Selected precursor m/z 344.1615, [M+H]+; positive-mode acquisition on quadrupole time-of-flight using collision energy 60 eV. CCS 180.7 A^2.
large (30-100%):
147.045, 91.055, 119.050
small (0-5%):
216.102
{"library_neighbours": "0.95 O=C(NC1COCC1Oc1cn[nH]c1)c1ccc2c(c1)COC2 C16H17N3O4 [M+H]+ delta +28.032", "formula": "C18H21N3O4", "precursor_ion": "C18H22N3O4+", "name": "N-[(3S,4S)-4-[(1-ethyl-1H-pyrazol-4-yl)oxy]oxolan-3-yl]-2,3-dihydro-1-benzofuran-5-carboxamide", "smiles": "CCn1cc(OC2COCC2NC(=O)c2ccc3c(c2)CCO3)cn1"}
